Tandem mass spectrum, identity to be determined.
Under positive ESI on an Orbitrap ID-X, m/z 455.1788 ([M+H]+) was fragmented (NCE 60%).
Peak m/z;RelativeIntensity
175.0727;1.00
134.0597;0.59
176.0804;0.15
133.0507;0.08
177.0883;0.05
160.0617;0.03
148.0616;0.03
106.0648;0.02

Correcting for [M+H]+, the parent compound comes out at 455.1788 - 1.0073 = 454.1715 Da.
Note: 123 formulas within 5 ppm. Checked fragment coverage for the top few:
C19H28FN6O2PS -0.2 ppm, 100%
C20H22N8O5 +0.5 ppm, 100%
C18H24F2N8O2S +0.9 ppm, 100%
Coverage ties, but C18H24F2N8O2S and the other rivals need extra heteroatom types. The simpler C20H22N8O5 is right (+0.5 ppm; RDBE 14).
Annotated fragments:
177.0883 C7H9N6+, loss of C13H14N2O5
176.0804 C7H8N6+, loss of C13H15N2O5
175.0727 C7H7N6+, loss of C13H16N2O5
160.0617 C7H6N5+, loss of C13H17N3O5
134.0597 C8H8NO+, loss of C12H15N7O4
Substructures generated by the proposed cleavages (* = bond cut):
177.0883 *Cc1cnc2nc(N)nc(N)c2n1
176.0804 *Cc1cnc2nc(N)nc(N)c2n1
175.0727 *Cc1cnc2nc(N)nc(N)c2n1
134.0597 *C(=O)c1ccc(N(*)C)cc1
Spectrum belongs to methotrexate (C20H22N8O5); structure given as n1c(N)nc(N)c2nc(CN(C)c3ccc(C(=O)NC(CCC(=O)O)C(=O)O)cc3)cnc12.
Any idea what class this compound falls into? Carboxylic acids and derivatives / Amino acids, peptides, and analogues
